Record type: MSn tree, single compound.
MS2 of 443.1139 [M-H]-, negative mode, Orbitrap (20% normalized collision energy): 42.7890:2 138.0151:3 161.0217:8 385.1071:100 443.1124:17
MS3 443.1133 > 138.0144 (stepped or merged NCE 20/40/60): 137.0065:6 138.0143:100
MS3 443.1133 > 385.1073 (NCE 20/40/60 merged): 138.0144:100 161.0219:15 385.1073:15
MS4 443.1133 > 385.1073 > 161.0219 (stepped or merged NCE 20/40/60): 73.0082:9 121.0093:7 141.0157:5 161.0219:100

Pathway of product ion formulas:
C21H22F3O5S- -(C14H16F3O4)-> C7H6OS-
C21H22F3O5S- -(C2H2O2)-> C19H20F3O3S- -(C12H16O2S)-> C7H4F3O-
{"formula": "C21H23F3O5S", "smiles": "CCOC(COc1ccc(C(F)(F)F)cc1)CSc1ccc(OCC(=O)O)c(C)c1", "name": "Seladelpar"}
